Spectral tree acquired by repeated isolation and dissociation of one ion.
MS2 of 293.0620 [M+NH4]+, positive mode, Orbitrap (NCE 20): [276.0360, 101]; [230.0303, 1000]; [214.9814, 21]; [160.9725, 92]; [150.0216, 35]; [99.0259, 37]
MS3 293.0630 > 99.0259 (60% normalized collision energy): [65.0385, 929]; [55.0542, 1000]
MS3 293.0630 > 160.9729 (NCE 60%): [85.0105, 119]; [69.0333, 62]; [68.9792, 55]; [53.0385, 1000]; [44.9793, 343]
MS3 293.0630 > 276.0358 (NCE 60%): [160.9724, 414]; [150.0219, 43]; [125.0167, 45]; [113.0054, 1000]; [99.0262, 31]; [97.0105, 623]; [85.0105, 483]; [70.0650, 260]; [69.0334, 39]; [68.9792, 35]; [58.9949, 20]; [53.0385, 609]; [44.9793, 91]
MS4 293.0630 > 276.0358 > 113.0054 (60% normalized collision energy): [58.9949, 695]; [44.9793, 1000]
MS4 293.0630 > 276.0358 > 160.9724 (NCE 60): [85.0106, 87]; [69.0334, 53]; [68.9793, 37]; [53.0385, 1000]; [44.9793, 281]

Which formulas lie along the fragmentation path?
C10H17N2O4S2+ -(C5H10N2O4S)-> C5H7S+
C10H17N2O4S2+ -(C5H12N2O2)-> C5H5O2S2+
C10H17N2O4S2+ -(H3N)-> C10H14NO4S2+ -(C5H9NO2)-> C5H5O2S2+
1. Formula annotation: C10H13NO4S2
2. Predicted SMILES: Cc1ccc(S(=O)(=O)N2CCCC2C(=O)O)s1
3. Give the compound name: 1-[(5-methylthiophen-2-yl)sulfonyl]pyrrolidine-2-carboxylic acid
